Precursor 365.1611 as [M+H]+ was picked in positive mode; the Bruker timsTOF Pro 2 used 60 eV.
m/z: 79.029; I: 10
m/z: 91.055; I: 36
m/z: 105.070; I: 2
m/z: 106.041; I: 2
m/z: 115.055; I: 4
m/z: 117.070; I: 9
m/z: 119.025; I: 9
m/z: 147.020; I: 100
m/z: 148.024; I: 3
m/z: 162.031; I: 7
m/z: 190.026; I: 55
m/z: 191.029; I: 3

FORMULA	C20H20N4O3
FRAGMENTS	190.026 C8H4N3O3+; 147.020 C7H3N2O2+; 91.055 C7H7+
SMILES	O=C(c1cnc2[nH]c(=O)[nH]c(=O)c2c1)N1CCCC1CCc1ccccc1
NAME	6-[2-(2-phenylethyl)pyrrolidine-1-carbonyl]-1H,2H,3H,4H-pyrido[2,3-d]pyrimidine-2,4-dione
